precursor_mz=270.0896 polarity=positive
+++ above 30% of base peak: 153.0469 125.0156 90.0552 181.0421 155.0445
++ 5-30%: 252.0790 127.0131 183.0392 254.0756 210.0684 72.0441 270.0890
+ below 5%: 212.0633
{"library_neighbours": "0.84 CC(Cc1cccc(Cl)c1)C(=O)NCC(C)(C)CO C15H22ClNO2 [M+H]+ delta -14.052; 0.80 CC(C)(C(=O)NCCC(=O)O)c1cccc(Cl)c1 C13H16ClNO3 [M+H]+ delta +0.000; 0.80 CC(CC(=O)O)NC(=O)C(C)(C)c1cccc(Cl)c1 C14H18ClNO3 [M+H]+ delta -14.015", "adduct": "[M+H]+", "formula": "C13H16ClNO3", "smiles": "CC(Cc1cccc(Cl)c1)C(=O)NCCC(=O)O", "instrument": "Bruker timsTOF Pro 2", "collision_energy": "20 eV", "ccs": "155.1"}
